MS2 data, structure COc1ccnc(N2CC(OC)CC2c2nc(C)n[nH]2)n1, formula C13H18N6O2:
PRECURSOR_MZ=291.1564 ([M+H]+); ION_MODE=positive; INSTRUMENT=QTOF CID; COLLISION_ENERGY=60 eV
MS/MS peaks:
#m/z	abundance	Ion
150.067	1.00	C7H8N3O+
107.061	0.51	C6H7N2+
109.040	0.20	C5H5N2O+
134.072	0.16	C7H8N3+
144.056	0.10	C8H6N3+
107.048	0.10
78.034	0.09	C5H4N+
92.037	0.09	C5H4N2+
93.045	0.08	C5H5N2+
176.082	0.07	C9H10N3O+
122.072	0.07	C6H8N3+
135.043	0.06
81.045	0.06	C4H5N2+
117.045	0.05	C7H5N2+
136.050	0.04	C6H6N3O+
CCS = 164.4
